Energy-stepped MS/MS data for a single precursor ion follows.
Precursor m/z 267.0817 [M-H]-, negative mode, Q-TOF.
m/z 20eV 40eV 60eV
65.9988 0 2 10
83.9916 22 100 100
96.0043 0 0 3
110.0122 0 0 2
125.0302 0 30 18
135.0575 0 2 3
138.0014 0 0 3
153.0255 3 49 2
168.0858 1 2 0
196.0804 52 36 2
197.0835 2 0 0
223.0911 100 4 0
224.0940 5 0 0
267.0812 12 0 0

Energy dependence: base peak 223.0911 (C11H15N2OS-) at low CE -> 83.9916 (C3H2NS-) at high CE.
Q: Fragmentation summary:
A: 223.0911 C11H15N2OS-; 153.0255 C7H7NOS-; 83.9916 C3H2NS-
Q: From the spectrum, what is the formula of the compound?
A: C12H16N2O3S
Q: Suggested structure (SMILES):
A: CCCC1(C(=O)O)CCCN1C(=O)c1cncs1
